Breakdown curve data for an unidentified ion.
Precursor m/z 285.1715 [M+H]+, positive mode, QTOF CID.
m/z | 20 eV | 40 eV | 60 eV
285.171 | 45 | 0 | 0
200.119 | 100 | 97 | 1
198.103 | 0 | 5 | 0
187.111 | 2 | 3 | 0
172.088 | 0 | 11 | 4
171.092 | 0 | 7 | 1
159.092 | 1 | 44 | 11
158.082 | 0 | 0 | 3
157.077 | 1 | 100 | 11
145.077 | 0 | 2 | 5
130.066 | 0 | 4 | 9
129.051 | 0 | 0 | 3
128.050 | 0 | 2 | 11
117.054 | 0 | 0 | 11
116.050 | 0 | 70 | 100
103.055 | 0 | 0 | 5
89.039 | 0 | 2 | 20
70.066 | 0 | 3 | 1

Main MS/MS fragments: 200.119 C12H14N3+, 172.088 C10H10N3+, 159.092 C10H11N2+, 157.077 C10H9N2+, 128.050 C9H6N+. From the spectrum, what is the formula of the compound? C16H20N4O. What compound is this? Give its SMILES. C1(NC(=O)CN(C)Cc2nc(C)c3ccccc3n2)CC1.
